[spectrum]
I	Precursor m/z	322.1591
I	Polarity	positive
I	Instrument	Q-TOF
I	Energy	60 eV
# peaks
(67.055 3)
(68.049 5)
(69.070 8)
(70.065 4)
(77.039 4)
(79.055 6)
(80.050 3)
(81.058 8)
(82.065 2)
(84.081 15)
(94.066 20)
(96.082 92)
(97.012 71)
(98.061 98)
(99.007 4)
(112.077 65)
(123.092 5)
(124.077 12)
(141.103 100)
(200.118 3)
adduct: [M+H]+
precursor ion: C16H24N3O2S+
fragments: 141.103 C7H13N2O+; 112.077 C6H10NO+; 98.061 C5H8NO+; 97.012 C5H5S+; 96.082 C6H10N+
formula: C16H23N3O2S
groups: amide; tertiary amine; piperidine; thiophene
smiles: NC(=O)C1CCN(CC(=O)N(Cc2ccsc2)C2CC2)CC1
